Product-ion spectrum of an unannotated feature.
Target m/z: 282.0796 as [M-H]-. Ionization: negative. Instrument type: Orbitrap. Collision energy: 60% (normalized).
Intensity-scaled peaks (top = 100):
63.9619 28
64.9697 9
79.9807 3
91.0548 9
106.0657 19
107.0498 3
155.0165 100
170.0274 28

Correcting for [M-H]-, the parent compound comes out at 282.0796 + 1.0073 = 283.0869 Da.
13 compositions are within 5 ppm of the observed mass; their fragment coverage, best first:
C7H18N5O3PS +0.3 ppm, 100%
C8H18ClN5O2S -0.3 ppm, 100%
C13H17NO4S -3.4 ppm, 100%
Equal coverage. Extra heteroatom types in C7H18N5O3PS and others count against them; C13H17NO4S stands (-3.4 ppm, RDBE 6).
The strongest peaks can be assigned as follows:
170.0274 C7H8NO2S-, loss of C6H8O2
155.0165 C7H7O2S-, loss of C6H9NO2
91.0548 C7H7-, loss of C6H9NO4S
64.9697 HO2S-, loss of C13H15NO2
63.9619 O2S-, loss of C13H16NO2
Bond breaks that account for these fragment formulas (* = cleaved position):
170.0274 *N(*)S(=O)(=O)c1ccc(C)cc1
155.0165 *S(=O)(=O)c1ccc(C)cc1
91.0548 *c1ccc(C)cc1
Spectrum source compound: Cc1ccc(S(=O)(=O)N2CCCC(C(=O)O)C2)cc1, C13H17NO4S.
